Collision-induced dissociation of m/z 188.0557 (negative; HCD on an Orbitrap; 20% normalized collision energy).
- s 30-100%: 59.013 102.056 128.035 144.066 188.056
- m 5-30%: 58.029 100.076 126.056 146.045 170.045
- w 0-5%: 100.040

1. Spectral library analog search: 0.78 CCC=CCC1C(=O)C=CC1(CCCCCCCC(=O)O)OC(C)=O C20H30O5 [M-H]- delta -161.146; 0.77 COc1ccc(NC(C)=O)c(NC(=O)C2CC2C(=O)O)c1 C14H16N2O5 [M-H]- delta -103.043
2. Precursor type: [M-H]-
3. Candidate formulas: C8H12FNOS (+3.2 ppm), C7H11NO5 (-3.9 ppm)
4. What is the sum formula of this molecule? C7H11NO5
5. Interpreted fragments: 170.045 C7H8NO4-; 144.066 C6H10NO3-; 128.035 C5H6NO3-; 102.056 C4H8NO2-; 59.013 C2H3O2-
6. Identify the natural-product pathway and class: Amino acids and Peptides / Small peptides
7. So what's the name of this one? N-Acetyl-L-glutamic acid
8. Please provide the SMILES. CC(=O)NC(CCC(=O)O)C(=O)O
